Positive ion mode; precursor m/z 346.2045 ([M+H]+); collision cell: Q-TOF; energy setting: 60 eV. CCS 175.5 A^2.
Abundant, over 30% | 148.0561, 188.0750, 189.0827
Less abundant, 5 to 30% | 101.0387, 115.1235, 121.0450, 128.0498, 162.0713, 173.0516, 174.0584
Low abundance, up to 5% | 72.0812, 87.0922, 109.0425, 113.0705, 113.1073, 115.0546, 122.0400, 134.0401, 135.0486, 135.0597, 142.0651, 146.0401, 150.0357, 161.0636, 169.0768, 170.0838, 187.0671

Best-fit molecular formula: C18H24FN5O
Proposed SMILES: CN1CCCN(C(=O)NC(c2ccccc2F)c2nccn2C)CC1
